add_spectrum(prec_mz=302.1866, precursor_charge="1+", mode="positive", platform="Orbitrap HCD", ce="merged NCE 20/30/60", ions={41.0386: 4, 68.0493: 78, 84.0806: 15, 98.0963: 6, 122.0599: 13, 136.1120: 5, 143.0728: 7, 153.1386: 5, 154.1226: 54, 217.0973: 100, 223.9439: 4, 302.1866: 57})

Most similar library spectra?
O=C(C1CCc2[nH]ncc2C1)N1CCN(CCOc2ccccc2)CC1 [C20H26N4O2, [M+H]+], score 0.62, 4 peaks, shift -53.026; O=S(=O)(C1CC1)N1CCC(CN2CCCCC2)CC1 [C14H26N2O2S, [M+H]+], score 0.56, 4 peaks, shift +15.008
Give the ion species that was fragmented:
[M+H]+
Formulas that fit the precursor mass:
C9H25ClFN7O (0.0 ppm), C17H23N3O2 (+1.0 ppm), C10H23N9S (-1.3 ppm); 9 CHNOPSFCl formulas within 5 ppm
Which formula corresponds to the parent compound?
C17H23N3O2
Which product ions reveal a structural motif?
84.0806 = tetrahydropyridinium (piperidine type)
What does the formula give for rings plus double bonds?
8
Structural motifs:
methoxy, tertiary amine, urea, benzene ring, piperidine, alkyne
Which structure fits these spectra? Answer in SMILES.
COc1ccc(NC(=O)NCC#CCN2CCCCC2)cc1
